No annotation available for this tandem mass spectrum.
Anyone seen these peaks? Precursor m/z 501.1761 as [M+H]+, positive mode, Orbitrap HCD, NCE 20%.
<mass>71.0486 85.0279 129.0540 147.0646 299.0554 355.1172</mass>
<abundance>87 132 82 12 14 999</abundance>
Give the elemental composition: C26H28O10
Structural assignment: CC(C)=CCc1c(O)cc(O)c2c(=O)c(OC3OC(C)C(O)C(O)C3O)c(-c3ccc(O)cc3)oc12
Which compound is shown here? Baohuoside II
Anyone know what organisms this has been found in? Epimedium sagittatum, Epimedium wushanense, among others
